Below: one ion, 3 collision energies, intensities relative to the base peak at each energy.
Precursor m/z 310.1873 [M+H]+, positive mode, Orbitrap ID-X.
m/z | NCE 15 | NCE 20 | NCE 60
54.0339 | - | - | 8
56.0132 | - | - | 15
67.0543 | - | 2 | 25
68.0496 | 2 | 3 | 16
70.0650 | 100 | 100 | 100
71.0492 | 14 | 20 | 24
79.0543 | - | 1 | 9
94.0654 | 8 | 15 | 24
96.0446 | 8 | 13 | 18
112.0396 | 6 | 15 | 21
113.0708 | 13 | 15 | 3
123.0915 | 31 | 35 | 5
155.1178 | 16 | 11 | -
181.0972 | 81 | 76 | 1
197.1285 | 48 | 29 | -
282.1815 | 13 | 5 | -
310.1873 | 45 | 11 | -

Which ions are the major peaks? 197.1285 C10H17N2O2+; 181.0972 C9H13N2O2+; 155.1178 C8H15N2O+; 123.0915 C7H11N2+; 113.0708 C5H9N2O+; 112.0396 C5H6NO2+; 96.0446 C5H6NO+; 94.0654 C6H8N+. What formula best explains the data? C14H23N5O3. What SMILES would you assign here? COCc1cn(C2CCN(C(=O)NC3CCOCC3)C2)nn1.
